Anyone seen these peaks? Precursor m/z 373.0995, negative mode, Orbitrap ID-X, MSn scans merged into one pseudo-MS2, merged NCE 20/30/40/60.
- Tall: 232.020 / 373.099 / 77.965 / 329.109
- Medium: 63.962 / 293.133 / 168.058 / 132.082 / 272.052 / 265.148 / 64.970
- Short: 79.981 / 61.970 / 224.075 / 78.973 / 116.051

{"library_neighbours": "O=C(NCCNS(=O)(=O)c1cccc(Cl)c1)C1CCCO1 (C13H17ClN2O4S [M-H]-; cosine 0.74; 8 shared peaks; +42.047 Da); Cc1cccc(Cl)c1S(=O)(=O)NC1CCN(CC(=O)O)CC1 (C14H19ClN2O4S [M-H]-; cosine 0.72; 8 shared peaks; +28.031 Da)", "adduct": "[M-H]-", "formula": "C16H23ClN2O4S", "fragments": "329.109 C15H22ClN2O2S-; 293.133 C15H21N2O2S-; 232.020 C9H11ClNO2S-; 77.965 NO2S-; 63.962 O2S-", "smiles": "CC(C)c1ccc(Cl)c(S(=O)(=O)NC2CCN(CC(=O)O)CC2)c1"}
